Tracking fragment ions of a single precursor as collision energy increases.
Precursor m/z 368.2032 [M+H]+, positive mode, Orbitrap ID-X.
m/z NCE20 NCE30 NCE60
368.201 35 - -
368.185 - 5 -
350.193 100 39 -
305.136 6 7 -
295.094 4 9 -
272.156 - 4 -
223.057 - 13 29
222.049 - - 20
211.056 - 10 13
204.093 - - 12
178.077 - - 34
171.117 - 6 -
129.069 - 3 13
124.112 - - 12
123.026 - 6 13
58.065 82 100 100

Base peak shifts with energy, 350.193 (C23H28NS+) first, then 58.065 (C3H8N+) at the top of the ramp.
1. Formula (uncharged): C23H29NOS
2. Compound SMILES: CN(C)CC1CCCCC1C1(O)c2ccccc2CSc2ccccc21
